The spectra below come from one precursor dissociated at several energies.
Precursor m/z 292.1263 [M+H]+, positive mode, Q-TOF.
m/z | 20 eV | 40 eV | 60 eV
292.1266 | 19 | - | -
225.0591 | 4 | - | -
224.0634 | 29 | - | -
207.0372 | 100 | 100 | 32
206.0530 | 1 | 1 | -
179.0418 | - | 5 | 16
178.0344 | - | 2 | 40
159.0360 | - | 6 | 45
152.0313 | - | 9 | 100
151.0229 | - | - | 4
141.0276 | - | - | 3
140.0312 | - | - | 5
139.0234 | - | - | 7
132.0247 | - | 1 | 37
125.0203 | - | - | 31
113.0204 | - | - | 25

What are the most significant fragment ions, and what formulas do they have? 224.0634 C10H8F2N3O+, 207.0372 C10H5F2N2O+, 179.0418 C9H5F2N2+, 178.0344 C9H4F2N2+, 113.0204 C6H3F2+. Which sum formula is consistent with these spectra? C15H15F2N3O. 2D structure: C1CCC(NC(=O)c2ccn(-c3ccc(F)cc3F)n2)C1.
